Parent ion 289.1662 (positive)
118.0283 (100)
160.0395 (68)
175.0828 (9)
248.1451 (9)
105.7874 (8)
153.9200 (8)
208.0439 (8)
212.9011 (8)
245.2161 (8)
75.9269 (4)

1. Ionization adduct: [M+H]+
2. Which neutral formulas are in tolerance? C15H20N4O2 (+1.0 ppm), C15H28OS2 (+2.7 ppm), C10H21ClN8 (+4.0 ppm), C14H24O6 (+5.7 ppm); 15 CHNOPSFCl formulas within 10 ppm
3. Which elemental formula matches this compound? C15H20N4O2
4. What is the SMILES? CCn1nnc2cc(C(=O)N(C)C3CCCC3O)ccc21
5. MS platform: Bruker timsTOF Pro 2
6. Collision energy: 40 eV
7. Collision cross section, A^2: 244.6
